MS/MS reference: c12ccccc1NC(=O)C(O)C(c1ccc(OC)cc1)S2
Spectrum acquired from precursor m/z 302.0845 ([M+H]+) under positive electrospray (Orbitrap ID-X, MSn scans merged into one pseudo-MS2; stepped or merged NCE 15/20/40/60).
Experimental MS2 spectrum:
5 to 30% | 80.0493,124.0214,65.0385,284.0740,92.0493,46.9949,61.0105,134.0725,79.0211
over 30% | 152.0163,62.0184
